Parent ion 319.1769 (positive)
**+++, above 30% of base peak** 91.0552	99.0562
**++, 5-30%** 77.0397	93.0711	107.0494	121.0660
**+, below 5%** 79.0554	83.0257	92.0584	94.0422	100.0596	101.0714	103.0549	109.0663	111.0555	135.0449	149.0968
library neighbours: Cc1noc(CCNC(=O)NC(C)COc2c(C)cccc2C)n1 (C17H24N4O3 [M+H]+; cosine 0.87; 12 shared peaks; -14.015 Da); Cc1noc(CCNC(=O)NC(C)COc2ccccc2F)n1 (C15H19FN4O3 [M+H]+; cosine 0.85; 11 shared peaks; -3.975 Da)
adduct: [M+H]+
formula: C16H22N4O3
rdbe: 8
groups: urea, benzene ring
smiles: c1cc(C)ccc1OCC(C)NC(=O)NCCc1nc(C)no1
instrument: Bruker timsTOF Pro 2
collision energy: 60 eV
ccs: 175.5
